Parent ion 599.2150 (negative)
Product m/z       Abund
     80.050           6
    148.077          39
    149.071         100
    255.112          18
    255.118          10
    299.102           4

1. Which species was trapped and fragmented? [2M-H]-
2. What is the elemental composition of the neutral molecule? C16H16N2O4
3. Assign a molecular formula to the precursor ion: C32H31N4O8-
4. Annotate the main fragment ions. 255.112 C15H15N2O2-, 149.071 C8H9N2O-, 148.077 C9H10NO-
5. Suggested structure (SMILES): Cc1c[nH]cc1C(=O)N1CCOc2ccccc2C1C(=O)O
6. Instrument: Bruker timsTOF Pro 2
7. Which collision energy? 40 eV
8. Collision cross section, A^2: 232.9
